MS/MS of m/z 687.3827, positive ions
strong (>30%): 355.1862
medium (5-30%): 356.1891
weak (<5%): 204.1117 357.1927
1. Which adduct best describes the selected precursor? [2M+Na]+
2. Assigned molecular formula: C16H24N6O2
3. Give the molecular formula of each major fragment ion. 355.1862 C16H24N6NaO2+, 204.1117 C9H15N3NaO+
4. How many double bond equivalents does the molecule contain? 8
5. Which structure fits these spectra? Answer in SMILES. CC(NC(=O)NC(c1nc(C2CC2)no1)C(C)C)c1cnn(C)c1
6. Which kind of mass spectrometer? Bruker timsTOF Pro 2
7. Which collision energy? 40 eV
8. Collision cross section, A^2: 257.4
